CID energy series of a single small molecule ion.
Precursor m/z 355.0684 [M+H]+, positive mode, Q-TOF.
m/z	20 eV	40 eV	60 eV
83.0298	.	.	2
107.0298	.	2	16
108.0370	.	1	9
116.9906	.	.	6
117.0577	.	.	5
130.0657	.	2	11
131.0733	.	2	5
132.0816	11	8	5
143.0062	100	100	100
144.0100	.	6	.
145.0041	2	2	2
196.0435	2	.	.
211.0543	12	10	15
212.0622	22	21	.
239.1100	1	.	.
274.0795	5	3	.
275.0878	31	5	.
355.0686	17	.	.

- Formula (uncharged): C16H16ClFN2O2S
- What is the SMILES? NS(=O)(=O)c1ccc2c(c1)N(Cc1ccc(Cl)c(F)c1)CCC2
